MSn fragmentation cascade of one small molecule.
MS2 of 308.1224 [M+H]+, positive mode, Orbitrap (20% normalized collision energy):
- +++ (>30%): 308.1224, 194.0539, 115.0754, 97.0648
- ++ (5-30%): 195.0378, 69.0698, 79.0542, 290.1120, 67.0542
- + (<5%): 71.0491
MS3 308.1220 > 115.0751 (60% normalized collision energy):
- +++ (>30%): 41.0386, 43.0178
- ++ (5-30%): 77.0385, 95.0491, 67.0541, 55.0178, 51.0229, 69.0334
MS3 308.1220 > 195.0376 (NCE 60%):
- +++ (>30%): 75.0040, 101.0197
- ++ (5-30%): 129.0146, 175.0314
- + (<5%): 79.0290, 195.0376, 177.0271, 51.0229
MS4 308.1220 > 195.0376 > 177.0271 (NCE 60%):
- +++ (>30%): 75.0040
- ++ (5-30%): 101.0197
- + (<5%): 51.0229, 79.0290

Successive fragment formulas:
C12H17F3N3O3+ -(C6H6F3N3O)-> C6H11O2+
Formula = C12H16F3N3O3
Smiles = c1(C(F)(F)F)[nH]nc(C(=O)NC2(CCO)CCOC2)c1C
